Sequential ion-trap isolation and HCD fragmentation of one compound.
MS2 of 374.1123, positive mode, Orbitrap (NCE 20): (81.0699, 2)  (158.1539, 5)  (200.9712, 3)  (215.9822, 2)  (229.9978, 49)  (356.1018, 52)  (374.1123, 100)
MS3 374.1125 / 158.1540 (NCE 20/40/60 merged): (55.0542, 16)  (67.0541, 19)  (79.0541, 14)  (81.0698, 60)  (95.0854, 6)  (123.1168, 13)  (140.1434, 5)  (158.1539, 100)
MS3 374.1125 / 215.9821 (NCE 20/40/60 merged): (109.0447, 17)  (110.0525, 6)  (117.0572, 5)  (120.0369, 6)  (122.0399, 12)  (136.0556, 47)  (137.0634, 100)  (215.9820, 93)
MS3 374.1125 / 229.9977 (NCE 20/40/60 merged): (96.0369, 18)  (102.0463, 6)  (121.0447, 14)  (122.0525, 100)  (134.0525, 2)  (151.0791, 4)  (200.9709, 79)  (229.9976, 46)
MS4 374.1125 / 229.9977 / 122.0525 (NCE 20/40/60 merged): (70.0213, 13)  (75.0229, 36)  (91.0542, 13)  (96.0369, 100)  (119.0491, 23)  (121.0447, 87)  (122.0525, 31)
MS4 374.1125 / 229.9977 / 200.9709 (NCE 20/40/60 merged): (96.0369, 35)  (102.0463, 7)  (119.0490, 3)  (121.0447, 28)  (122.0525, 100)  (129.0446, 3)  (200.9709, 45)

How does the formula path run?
C17H26BrFNO2+, minus C8H6BrFO gives C9H20NO+
C17H26BrFNO2+, minus C9H18O2 gives C8H8BrFN+
C17H26BrFNO2+, minus C8H16O2 gives C9H10BrFN+, minus CH3BrN gives C8H7F+
C17H26BrFNO2+, minus C8H16O2 gives C9H10BrFN+, minus CH3N gives C8H7BrF+
Question: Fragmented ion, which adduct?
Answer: [M+H]+
Question: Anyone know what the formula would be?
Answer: C17H25BrFNO2
Question: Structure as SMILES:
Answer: OCC(CNCC(O)c1ccc(F)c(Br)c1)CC1CCCC1
